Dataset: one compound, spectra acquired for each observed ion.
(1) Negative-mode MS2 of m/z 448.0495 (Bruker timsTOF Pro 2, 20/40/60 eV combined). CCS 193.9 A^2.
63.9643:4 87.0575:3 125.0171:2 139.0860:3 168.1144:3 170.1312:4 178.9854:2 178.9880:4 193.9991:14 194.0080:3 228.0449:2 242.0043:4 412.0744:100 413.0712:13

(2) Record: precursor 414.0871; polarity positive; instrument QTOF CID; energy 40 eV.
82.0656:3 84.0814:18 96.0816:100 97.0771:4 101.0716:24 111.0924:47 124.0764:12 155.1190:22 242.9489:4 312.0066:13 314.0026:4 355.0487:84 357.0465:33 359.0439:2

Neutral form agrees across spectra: 413.0801 from 448.0495 as [M+Cl]-; 413.0798 from 414.0871 as [M+H]+.
{"formula": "C15H19ClF3N3O3S", "fragments": "from the [M+H]+ precursor, 355.0487 C13H15ClF3N2O2S+, 155.1190 C8H15N2O+, 111.0924 C6H11N2+, 101.0716 C4H9N2O+, 96.0816 C6H10N+", "smiles": "CNC(=O)CN1CCC(NS(=O)(=O)c2ccc(Cl)cc2C(F)(F)F)CC1"}
